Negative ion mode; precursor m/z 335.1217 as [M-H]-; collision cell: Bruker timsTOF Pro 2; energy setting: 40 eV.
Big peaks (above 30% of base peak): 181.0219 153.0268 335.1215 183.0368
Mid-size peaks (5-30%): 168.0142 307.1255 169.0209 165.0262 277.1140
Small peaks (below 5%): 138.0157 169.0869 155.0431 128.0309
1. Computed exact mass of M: 336.1285
2. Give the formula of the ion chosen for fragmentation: C17H17F2N2O3-
3. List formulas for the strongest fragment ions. 183.0368 C11H4FN2-, 181.0219 C8H3F2N2O-, 153.0268 C7H3F2N2-
4. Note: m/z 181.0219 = C8H3F2N2O-
5. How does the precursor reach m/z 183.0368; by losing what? C6H13FO3
6. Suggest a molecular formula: C17H18F2N2O3
7. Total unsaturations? 9
8. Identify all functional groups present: amide; lactam; benzene ring; aryl fluoride
9. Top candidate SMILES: O=C1CN(C(=O)C2CC2C2CCOCC2)c2cc(F)c(F)cc2N1
